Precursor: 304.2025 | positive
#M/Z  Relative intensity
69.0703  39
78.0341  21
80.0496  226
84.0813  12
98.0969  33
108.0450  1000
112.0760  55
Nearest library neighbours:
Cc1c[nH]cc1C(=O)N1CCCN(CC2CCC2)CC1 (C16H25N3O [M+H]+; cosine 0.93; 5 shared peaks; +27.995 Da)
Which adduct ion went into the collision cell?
[M+H]+
Assigned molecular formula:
C17H25N3O2
Elucidated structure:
c1cc(C(=O)N2CCC(C(=O)N3CCCCC3)CC2)n(C)c1
Instrument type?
Bruker timsTOF Pro 2
Which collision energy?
60 eV
CCS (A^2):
172.2
